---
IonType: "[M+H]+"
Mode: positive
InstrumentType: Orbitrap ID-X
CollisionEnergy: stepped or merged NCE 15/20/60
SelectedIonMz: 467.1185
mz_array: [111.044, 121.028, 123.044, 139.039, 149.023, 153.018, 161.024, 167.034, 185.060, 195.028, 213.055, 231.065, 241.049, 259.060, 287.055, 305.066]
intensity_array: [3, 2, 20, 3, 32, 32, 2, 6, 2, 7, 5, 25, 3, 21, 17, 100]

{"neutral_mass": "466.1111", "precursor_ion": "C21H23O12+", "formula": "C21H22O12", "class": "Phenylpropanoids and polyketides > Flavonoids", "np_class": "Shikimates and Phenylpropanoids; Flavonoids; Dihydroflavonols", "smiles": "O=C1c2c(O)cc(OC3OC(CO)C(O)C(O)C3O)cc2OC(c2ccc(O)c(O)c2)C1O", "name": "Taxifolin 7-glucoside"}
